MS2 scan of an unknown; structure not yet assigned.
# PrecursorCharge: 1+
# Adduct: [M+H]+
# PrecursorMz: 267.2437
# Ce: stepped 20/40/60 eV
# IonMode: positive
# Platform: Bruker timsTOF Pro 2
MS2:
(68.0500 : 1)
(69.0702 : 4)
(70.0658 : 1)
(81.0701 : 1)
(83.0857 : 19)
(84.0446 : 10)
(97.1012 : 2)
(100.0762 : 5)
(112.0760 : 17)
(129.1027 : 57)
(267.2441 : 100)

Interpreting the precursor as [M+H]+ gives M = 267.2437 - 1.0073, i.e. 266.2364 Da.
Within 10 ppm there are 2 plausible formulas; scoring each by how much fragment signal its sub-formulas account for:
C16H30N2O +2.3 ppm, 100%
C9H27FN8 +8.1 ppm, 0%
Looks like C16H30N2O is the answer: fragments fit, +2.3 ppm, RDBE 3.
With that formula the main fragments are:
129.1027 C6H13N2O+, loss of C10H18
112.0760 C6H10NO+, loss of C10H21N
100.0762 C5H10NO+, loss of C11H21N
84.0446 C4H6NO+, loss of C12H25N
83.0857 C6H11+, loss of C10H20N2O
Fragmentation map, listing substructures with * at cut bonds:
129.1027 *NCCC1CCC(=O)N1
112.0760 *CCC1CCC(=O)N1
100.0762 *CC1CCC(=O)N1
84.0446 *C1CCC(=O)N1
The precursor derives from 5-{2-[(3,3,5,5-tetramethylcyclohexyl)amino]ethyl}pyrrolidin-2-one (C16H30N2O), SMILES CC1(C)CC(NCCC2CCC(=O)N2)CC(C)(C)C1.
